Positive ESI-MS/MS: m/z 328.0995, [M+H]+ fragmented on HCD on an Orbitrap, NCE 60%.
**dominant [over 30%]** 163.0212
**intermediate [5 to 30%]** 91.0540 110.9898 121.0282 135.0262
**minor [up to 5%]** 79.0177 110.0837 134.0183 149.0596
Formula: C18H17NO3S
Smiles: CCOc1ccc(C(=O)NCc2ccc(-c3ccsc3)o2)cc1
